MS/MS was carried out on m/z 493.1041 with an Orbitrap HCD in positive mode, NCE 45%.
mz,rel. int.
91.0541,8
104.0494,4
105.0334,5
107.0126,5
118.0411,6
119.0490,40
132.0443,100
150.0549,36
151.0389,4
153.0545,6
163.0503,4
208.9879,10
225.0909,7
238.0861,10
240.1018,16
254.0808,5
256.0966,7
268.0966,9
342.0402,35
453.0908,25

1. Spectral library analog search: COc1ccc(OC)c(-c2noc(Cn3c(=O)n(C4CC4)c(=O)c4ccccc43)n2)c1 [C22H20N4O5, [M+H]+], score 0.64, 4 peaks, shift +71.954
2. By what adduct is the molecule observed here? [M+H]+
3. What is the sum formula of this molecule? C23H19F3N2O5S
4. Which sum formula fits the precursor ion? C23H20F3N2O5S+
5. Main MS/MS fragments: 150.0549 C8H8NO2+, 132.0443 C8H6NO+, 119.0490 C8H7O+
6. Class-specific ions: 105.0334 = benzoyl, 91.0541 = benzyl/tropylium
7. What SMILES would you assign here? C(F)(F)(F)c1cccc(S(=O)(=O)NCc2ccc(C(=O)Nc3ccc4c(c3)OCCO4)cc2)c1
